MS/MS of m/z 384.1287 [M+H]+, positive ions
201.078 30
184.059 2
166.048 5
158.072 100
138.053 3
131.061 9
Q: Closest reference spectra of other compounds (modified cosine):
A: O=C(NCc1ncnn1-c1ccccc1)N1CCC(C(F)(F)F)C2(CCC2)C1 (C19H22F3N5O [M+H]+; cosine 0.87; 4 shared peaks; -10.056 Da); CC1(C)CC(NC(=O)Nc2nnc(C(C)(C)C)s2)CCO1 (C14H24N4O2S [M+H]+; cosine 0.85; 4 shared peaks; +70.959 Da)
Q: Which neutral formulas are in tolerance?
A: C13H23ClF5N3S (-1.9 ppm), C16H16F3N5O3 (+2.3 ppm), C12H24F3NO7S (-3.0 ppm), C16H22N3O6P (-8.3 ppm), C16H28ClFNO2PS (-9.6 ppm); 121 CHNOPSFCl formulas within 10 ppm
Q: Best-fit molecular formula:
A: C16H16F3N5O3
Q: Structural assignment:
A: O=C(O)C1CN(C(=O)NCc2ncnn2-c2ccccc2)CC1C(F)(F)F
Q: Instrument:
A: Bruker timsTOF Pro 2
Q: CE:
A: 40 eV
Q: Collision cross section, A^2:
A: 185.8
